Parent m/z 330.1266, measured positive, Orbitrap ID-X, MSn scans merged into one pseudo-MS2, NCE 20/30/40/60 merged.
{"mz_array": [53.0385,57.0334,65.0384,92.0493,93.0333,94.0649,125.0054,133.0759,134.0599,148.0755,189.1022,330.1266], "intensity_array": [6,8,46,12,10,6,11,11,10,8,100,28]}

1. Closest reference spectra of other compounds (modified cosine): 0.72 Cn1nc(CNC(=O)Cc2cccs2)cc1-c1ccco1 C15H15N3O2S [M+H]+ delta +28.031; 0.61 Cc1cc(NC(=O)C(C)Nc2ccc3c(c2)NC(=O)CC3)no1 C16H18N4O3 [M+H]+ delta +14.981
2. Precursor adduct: [M+H]+
3. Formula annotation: C17H19N3O2S
4. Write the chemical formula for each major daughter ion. 189.1022 C11H13N2O+; 148.0755 C9H10NO+; 134.0599 C8H8NO+; 133.0759 C8H9N2+; 125.0054 C6H5OS+; 94.0649 C6H8N+; 92.0493 C6H6N+; 57.0334 C3H5O+
5. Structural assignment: c1cc(C(C)=NNC(=O)c2ccc(C)s2)ccc1NC(=O)CC
